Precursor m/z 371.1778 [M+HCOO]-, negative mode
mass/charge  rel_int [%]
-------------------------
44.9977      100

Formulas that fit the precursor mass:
C20H23FN2O (+0.5 ppm), C13H31N2O3PS (+0.9 ppm), C22H27Cl (-1.6 ppm), C12H30N4O2S2 (-4.4 ppm), C15H23F5N2 (+4.5 ppm); 13 CHNOPSFCl formulas within 5 ppm
Neutral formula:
C20H23FN2O
Structure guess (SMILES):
O=C(NCCCc1ccccc1)NCC1(c2ccc(F)cc2)CC1
Which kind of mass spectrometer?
Orbitrap ID-X
CE:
60% (normalized)
